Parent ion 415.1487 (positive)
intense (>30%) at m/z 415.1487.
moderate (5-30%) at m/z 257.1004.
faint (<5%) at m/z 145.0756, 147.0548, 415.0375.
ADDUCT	[M+H]+
CANDIDATE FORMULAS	C20H17F3N6O (-0.4 ppm), C16H28ClF5O2S (-1.1 ppm), C17H32ClO5PS (+4.3 ppm); 92 CHNOPSFCl formulas within 5 ppm
FORMULA	C20H17F3N6O
FRAGMENTS	257.1004 C11H12F3N4+; 145.0756 C9H9N2+
SMILES	O=C(c1cnc2ccccc2n1)N1CC2CN(c3nccc(C(F)(F)F)n3)CC2C1
INSTRUMENT	Orbitrap ID-X
COLLISION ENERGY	NCE 20%
